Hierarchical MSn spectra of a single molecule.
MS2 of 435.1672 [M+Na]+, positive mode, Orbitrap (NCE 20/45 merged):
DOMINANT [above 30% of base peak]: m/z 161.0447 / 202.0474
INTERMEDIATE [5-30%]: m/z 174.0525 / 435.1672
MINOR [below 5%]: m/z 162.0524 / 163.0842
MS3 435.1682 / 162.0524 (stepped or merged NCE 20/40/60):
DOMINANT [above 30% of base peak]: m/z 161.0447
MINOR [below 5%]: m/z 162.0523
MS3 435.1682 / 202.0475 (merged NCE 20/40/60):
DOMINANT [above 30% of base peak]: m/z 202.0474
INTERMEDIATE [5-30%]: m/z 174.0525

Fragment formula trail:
C18H28N4NaO5S+, minus C11H19N3O3S gives C7H9NNaO2+
C18H28N4NaO5S+, minus C9H19N3O2S gives C9H9NNaO3+
Formula	C18H28N4O5S
Smiles	Cc1cc(=O)c(OCC(=O)N2CCCN(S(=O)(=O)N3CCCC3)CC2)cn1C
